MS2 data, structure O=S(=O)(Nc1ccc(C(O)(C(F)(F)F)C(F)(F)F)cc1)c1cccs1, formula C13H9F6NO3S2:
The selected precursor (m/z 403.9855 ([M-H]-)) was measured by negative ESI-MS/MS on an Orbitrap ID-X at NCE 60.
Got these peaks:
68.9956:4[CF3-] 77.9654:5[NO2S-] 82.9959:7[C4H3S-] 96.9990:9 146.9579:6[C4H3O2S2-] 187.0247:19 220.0232:11 236.9916:12 237.9995:14 270.0195:12 283.9845:21 333.9809:100
